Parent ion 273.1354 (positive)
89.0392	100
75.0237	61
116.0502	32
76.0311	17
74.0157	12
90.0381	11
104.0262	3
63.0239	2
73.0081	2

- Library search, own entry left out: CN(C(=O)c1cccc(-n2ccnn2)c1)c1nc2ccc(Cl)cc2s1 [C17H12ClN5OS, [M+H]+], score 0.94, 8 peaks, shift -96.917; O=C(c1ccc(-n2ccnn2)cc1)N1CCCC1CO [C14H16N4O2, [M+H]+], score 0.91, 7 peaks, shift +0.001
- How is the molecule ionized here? [M+H]+
- Neutral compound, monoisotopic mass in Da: 272.1273
- What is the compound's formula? C14H16N4O2
- What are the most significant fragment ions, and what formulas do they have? 116.0502 C8H6N+; 89.0392 C7H5+; 75.0237 C6H3+
- Calculate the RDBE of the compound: 9
- Putative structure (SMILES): COC1CCN(C(=O)c2cccc(-n3ccnn3)c2)C1
- Instrument: Bruker timsTOF Pro 2
- CE: 60 eV
- CCS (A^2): 166.7
